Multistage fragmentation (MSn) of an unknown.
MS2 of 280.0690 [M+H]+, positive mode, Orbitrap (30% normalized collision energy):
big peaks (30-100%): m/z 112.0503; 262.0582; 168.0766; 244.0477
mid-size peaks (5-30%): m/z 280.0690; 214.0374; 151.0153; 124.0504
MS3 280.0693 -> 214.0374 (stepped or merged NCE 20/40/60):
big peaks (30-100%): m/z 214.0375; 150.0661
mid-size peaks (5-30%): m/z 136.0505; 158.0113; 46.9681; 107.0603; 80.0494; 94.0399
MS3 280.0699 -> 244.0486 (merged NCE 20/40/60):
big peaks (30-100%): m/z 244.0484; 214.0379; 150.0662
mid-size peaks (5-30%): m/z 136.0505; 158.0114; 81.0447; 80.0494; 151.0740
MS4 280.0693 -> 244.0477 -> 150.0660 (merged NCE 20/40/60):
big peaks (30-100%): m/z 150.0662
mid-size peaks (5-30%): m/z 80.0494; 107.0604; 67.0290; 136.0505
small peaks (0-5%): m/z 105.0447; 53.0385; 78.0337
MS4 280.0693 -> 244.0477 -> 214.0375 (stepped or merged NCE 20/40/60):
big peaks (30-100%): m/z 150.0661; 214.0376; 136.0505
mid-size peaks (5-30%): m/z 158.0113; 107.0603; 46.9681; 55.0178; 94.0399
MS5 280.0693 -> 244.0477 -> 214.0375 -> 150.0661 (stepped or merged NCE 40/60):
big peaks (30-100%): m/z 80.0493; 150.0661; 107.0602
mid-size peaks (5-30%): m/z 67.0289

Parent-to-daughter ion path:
C8H15N3O6P+ -(CH6O3)-> C7H9N3O3P+
C8H15N3O6P+ -(H4O2)-> C8H11N3O4P+ -(CH3O3P)-> C7H8N3O+
C8H15N3O6P+ -(H4O2)-> C8H11N3O4P+ -(CH2O)-> C7H9N3O3P+ -(HO2P)-> C7H8N3O+
Which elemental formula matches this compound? C8H14N3O6P
Candidate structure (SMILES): Nc1ccn(CC(CO)OCP(=O)(O)O)c(=O)n1
Name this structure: Cidofovir
